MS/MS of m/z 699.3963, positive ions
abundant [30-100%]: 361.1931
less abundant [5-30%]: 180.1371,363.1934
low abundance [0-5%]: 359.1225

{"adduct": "[2M+Na]+", "formula": "C18H30N2O2S", "precursor_ion": "C36H60N4NaO4S2+", "smiles": "CC(C)CC1(CO)CCCN1C(=O)NCC(C)(C)c1cccs1", "name": "2-(hydroxymethyl)-N-[2-methyl-2-(thiophen-2-yl)propyl]-2-(2-methylpropyl)pyrrolidine-1-carboxamide", "instrument": "Bruker timsTOF Pro 2", "collision_energy": "stepped 20/40/60 eV", "ccs": "260.2"}
